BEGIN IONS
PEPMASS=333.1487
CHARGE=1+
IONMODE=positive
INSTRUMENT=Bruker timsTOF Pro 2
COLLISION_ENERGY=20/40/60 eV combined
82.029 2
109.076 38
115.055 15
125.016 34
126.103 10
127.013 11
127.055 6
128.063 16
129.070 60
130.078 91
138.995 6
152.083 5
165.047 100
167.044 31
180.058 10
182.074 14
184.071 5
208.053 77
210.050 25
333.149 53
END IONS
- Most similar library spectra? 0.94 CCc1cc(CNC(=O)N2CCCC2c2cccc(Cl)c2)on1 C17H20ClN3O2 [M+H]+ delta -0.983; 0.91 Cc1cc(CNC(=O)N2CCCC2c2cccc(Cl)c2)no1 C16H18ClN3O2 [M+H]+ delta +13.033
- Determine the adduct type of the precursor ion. [M+H]+
- Neutral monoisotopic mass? 332.1404
- Possible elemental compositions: C20H22F2S (+1.2 ppm), C17H21ClN4O (+3.1 ppm), C16H21N4O2P (+3.6 ppm), C10H18ClFN10 (+7.8 ppm); 58 CHNOPSFCl formulas within 10 ppm
- Suggest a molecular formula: C17H21ClN4O
- Give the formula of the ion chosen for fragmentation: C17H22ClN4O+
- What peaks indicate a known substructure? 125.016 = chlorobenzyl
- What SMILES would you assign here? c1(Cl)cccc(C2CCCN2C(=O)NCCc2cnn(C)c2)c1
